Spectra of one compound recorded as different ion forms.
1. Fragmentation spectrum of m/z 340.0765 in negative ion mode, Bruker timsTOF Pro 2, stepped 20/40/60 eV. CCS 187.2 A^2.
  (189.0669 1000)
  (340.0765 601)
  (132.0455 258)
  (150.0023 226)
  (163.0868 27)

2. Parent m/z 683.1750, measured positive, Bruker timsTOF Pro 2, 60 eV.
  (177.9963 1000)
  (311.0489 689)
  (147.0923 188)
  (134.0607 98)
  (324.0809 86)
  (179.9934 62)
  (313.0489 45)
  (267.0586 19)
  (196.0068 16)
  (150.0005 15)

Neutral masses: 341.0838 from 340.0765 as [M-H]-, 341.0839 from 683.1750 as [2M+H]+.
What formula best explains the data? C17H15N3O3S
Peak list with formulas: from the [M-H]- precursor, 189.0669 C10H9N2O2-, 150.0023 C7H4NOS-, 132.0455 C8H6NO-
Give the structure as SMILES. CNC(=O)c1ccc(C)c(NC(=O)c2csc(-c3ccoc3)n2)c1
